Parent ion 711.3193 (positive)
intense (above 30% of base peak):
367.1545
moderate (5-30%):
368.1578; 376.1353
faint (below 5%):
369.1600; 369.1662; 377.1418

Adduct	[2M+Na]+
Formula	C18H21FN4O2
Instrument	Bruker timsTOF Pro 2
Collision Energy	40 eV
Ccs	271.4
